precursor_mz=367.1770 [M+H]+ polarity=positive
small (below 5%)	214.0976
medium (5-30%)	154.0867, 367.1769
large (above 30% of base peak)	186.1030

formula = C20H22N4O3
rdbe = 12
groups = amide, methoxy, aniline nitrogen, benzene ring, pyrazole
smiles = COc1cc(NC(=O)CNc2cc(-n3cccn3)ccc2C)cc(OC)c1
name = N-(3,5-dimethoxyphenyl)-2-{[2-methyl-5-(1H-pyrazol-1-yl)phenyl]amino}acetamide
instrument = Bruker timsTOF Pro 2
collision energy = 20 eV
ccs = 182.2
